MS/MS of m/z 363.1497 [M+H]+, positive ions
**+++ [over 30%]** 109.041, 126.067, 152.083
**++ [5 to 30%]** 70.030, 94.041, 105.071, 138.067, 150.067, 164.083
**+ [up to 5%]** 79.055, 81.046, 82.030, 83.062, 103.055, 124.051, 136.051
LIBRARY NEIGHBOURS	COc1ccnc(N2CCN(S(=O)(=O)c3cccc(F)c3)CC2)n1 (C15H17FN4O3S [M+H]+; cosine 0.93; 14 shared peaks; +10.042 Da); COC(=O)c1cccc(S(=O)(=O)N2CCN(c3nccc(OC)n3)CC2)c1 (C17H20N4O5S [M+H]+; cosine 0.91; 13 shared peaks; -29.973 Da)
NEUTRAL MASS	362.1413
FORMULA	C17H22N4O3S
RDBE	9
SMILES	COc1ccnc(N2CCN(S(=O)(=O)c3cc(C)ccc3C)CC2)n1
NAME	2-[4-(2,5-dimethylbenzenesulfonyl)piperazin-1-yl]-4-methoxypyrimidine
INSTRUMENT	Bruker timsTOF Pro 2
COLLISION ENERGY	60 eV
CCS	181.7
